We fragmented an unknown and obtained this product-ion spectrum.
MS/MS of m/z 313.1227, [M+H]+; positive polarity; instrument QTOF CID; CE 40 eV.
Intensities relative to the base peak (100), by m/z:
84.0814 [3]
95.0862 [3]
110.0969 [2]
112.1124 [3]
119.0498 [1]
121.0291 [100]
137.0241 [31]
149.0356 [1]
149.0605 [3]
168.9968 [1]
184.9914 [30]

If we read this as [M+H]+, the neutral should be 313.1227 - 1.0073 = 312.1154 Da.
Mass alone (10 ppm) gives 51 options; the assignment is C14H20N2O4S, error +3.3 ppm, RDBE 6.
Can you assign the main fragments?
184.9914 C7H5O4S+, loss of C7H16N2
121.0291 C7H5O2+, loss of C7H16N2O2S
112.1124 C7H14N+, loss of C7H7NO4S
84.0814 C5H10N+, loss of C9H11NO4S; tetrahydropyridinium (piperidine type)
Suggested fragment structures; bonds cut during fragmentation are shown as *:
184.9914 *S(=O)(=O)c1ccc2c(c1)OCO2
121.0291 *c1ccc2c(c1)OCO2
The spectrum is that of 1-[1-(1,3-dioxaindane-5-sulfonyl)piperidin-2-yl]ethan-1-amine, C14H20N2O4S, SMILES c12cc(S(=O)(=O)N3CCCCC3C(C)N)ccc1OCO2.
